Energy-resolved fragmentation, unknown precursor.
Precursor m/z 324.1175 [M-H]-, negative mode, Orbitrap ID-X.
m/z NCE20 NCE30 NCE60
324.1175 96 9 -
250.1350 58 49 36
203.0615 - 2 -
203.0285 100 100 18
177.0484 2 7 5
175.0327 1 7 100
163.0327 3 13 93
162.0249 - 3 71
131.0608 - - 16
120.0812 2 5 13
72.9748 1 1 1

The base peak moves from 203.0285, C10H7N2OS-, at the lowest energy to 175.0327, C9H7N2S-, at the highest.
- Write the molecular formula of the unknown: C18H19N3OS
- Deduced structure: Cc1ccc2nc(SCC(=O)Nc3ccc(C)c(C)c3)[nH]c2c1
- So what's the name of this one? N-(3,4-dimethylphenyl)-2-[(5-methyl-1H-benzimidazol-2-yl)sulfanyl]acetamide
